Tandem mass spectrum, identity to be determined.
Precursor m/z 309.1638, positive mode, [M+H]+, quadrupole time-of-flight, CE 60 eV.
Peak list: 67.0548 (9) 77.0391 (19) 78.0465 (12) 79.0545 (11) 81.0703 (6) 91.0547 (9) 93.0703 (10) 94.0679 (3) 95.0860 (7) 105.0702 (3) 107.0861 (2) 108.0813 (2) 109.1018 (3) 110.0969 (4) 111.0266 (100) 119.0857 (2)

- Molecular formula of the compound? C16H24N2O2S
- Key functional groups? urea; pyrrolidine; thiophene
- Structural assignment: C1C(C2CCOCC2)CCN1C(=O)NCc1cc(C)cs1
